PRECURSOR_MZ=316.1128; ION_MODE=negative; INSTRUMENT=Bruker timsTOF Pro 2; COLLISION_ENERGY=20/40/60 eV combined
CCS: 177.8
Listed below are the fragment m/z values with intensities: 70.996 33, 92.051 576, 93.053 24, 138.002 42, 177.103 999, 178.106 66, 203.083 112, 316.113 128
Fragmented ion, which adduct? [M-H]-
Give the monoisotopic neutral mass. 317.1198
From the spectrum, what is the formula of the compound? C16H19N3O2S
Index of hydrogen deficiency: 9
Which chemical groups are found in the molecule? amide; benzene ring; thiazole
Assigned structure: CCCNC(=O)c1ccccc1NC(=O)Cc1csc(C)n1
